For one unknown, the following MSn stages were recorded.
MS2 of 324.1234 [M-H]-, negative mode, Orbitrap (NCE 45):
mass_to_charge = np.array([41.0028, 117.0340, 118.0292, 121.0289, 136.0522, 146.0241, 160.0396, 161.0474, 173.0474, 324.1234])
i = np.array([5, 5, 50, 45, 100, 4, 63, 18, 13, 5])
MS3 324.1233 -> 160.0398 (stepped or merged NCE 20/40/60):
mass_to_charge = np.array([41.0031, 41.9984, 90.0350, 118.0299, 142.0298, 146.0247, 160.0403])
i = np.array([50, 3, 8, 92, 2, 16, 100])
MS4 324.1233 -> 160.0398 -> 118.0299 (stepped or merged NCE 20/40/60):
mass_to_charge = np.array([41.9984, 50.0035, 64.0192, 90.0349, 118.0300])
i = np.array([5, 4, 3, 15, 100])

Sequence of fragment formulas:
C19H18NO4- -(C10H12O2)-> C9H6NO2- -(C2H2O)-> C7H4NO-
FORMULA: C19H19NO4
SMILES: c1c(NCCc2ccc(OC)c(OC)c2)c2ccccc2oc1=O
